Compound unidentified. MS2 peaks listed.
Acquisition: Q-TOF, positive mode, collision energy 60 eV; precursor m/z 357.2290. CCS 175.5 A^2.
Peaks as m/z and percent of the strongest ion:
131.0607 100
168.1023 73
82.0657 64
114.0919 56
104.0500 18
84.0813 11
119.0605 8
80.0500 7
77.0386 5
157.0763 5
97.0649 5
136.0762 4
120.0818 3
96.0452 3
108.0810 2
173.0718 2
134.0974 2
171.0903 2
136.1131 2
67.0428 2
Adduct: [M+H]+
Formula: C20H28N4O2
Groups: amide; methoxy; tertiary amine; benzene ring; pyrrolidine; imidazole
Smiles: COC1CC(CN2CCCC2)N(C(=O)CCn2cnc3ccccc32)C1
Name: 3-(1H-1,3-benzodiazol-1-yl)-1-[(2S,4S)-4-methoxy-2-[(pyrrolidin-1-yl)methyl]pyrrolidin-1-yl]propan-1-one
